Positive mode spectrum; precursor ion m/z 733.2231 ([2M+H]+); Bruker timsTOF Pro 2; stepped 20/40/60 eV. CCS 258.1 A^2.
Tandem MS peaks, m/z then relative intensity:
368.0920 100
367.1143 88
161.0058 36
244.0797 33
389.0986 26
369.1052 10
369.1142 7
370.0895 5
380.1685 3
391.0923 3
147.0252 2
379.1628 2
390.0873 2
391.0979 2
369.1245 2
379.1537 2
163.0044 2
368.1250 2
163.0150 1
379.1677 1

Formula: C17H22N2O3S2
Fragments: 367.1143 C17H23N2O3S2+, 244.0797 C14H14NOS+, 161.0058 C9H5OS+
Groups: amide; sulfonamide; benzene ring; piperidine; thiophene
Name: N-[1-(1-benzothiophene-2-carbonyl)piperidin-4-yl]-N-ethylmethanesulfonamide
Smiles: CCN(C1CCN(C(=O)c2cc3ccccc3s2)CC1)S(C)(=O)=O
